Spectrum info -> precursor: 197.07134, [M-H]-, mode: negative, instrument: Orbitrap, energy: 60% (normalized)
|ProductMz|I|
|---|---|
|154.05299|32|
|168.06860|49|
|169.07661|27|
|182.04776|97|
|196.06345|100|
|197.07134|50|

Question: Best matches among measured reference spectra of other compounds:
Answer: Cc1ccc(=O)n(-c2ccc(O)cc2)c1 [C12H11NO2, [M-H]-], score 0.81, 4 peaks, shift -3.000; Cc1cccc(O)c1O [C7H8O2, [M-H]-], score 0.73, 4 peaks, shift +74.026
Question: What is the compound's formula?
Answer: C12H10N2O
Question: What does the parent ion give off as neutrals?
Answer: CH3 (a methyl radical) to 182.04776, CO (carbon monoxide) to 169.07661
Question: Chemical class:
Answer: Alkaloids and derivatives / Harmala alkaloids
Question: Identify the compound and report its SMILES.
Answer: [nH]1ccc2c([nH]c3cc(=O)ccc32)c1C
Question: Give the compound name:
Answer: Harmol
Question: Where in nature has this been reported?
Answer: Peganum harmala, Passiflora incarnata, among others
